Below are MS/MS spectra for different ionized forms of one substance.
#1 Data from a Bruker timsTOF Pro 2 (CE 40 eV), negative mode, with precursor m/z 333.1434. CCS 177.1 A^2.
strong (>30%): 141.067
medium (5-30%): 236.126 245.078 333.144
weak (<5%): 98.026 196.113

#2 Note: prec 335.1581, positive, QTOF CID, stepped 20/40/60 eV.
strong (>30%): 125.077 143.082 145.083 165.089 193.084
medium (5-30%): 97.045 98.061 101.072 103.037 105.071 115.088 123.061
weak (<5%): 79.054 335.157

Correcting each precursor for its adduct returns 334.1507 from 333.1434 as [M-H]-, 334.1508 from 335.1581 as [M+H]+.
{"formula": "C15H21F3N2O3", "fragments": "from the [M+H]+ precursor, 193.084 C9H12F3O+, 165.089 C8H12F3+, 145.083 C8H11F2+, 143.082 C6H11N2O2+, 115.088 C5H11N2O+", "smiles": "CCN(C(=O)CC1CCC(C(F)(F)F)CC1)C1CC(=O)NC1=O"}
